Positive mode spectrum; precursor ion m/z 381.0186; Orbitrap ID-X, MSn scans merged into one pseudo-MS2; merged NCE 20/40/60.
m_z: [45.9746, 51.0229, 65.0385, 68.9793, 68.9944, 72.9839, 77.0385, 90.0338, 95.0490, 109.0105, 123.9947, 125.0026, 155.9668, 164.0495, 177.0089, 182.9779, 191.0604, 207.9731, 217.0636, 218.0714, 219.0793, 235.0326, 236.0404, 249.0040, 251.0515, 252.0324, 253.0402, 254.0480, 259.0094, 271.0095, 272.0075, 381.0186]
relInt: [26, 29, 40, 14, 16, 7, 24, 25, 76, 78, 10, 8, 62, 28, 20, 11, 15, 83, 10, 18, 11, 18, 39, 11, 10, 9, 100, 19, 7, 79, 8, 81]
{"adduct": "[M+H]+", "formula": "C16H8ClF3N4S", "fragments": "249.0040 C10H3F2N4S+; 109.0105 C6H5S+; 77.0385 C6H5+; 68.9944 CF3+", "class": "Aryl thioethers", "smiles": "FC(F)(F)c1nnc2c(Sc3ccccc3)nc3ccc(Cl)cc3n12"}
